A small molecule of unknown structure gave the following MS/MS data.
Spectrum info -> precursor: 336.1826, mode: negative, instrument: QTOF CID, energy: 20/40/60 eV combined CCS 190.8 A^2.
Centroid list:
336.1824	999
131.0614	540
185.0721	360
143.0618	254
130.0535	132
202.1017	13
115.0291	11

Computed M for [M-H]-: 336.1826 + 1.0073 = 337.1899
21 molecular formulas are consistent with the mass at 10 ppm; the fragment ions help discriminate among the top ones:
C19H23N5O -1.1 ppm, 98%
C16H24FN5O2 -4.5 ppm, 98%
C17H28N3O2P -6.0 ppm, 98%
Parsimony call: C19H23N5O (-1.1 ppm, RDBE 11) beats C16H24FN5O2, which covers the fragments equally but needs more heteroatom kinds.
Fragment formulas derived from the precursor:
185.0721 C11H9N2O-, loss of C8H13N3
143.0618 C9H7N2-, loss of C10H15N3O
131.0614 C8H7N2-, loss of C11H15N3O
130.0535 C8H6N2-, loss of C11H16N3O
The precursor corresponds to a C19H23N5O species with structure O=C(CCCc1nc2ccccc2[nH]1)N1CCCC1Cn1cccn1.
